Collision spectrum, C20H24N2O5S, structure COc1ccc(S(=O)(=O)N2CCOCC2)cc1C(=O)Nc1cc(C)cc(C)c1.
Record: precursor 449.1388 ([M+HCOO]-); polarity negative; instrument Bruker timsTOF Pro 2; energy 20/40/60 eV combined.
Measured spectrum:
peak_mz   Abund     Ion
64.9704   4         HO2S-
139.9939  18        C6H4O2S-
141.0018  7         C6H5O2S-
150.0235  51        C4H8NO3S-
182.0284  9         C8H8NO2S-
226.0549  66        C10H12NO3S-
228.0678  3
256.0639  2         C11H14NO4S-
403.1342  100       C20H23N2O5S-
